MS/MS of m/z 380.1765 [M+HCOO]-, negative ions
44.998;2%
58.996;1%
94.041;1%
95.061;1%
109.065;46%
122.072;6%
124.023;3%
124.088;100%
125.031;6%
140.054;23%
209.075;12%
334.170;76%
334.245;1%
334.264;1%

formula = C16H25N5OS
fragments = 334.170 C16H24N5OS-, 209.075 C10H13N2OS-, 140.054 C7H10NS-, 125.031 C6H7NS-, 124.088 C6H10N3-, 122.072 C6H8N3-, 109.065 C5H7N3-
smiles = CCc1cc(NC(=O)NC(C)c2nc(C(C)(C)C)cs2)n(C)n1
instrument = Orbitrap ID-X, MSn scans merged into one pseudo-MS2
collision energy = stepped or merged NCE 15/20/40/60
